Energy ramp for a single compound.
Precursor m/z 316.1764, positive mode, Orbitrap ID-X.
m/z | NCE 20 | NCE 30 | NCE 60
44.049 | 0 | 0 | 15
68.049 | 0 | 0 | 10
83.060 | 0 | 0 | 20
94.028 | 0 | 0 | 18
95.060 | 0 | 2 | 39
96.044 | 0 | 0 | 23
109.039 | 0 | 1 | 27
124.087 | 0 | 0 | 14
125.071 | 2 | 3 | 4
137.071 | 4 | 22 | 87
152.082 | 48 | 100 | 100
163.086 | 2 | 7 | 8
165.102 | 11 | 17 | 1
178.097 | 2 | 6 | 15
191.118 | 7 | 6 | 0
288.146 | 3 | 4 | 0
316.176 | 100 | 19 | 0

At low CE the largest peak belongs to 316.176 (C16H22N5O2+); by high CE, 152.082 (C7H10N3O+) is largest.
{"adduct": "[M+H]+", "formula": "C16H21N5O2", "smiles": "CCOc1cccc(N2CCN(c3nccc(OC)n3)CC2)n1"}
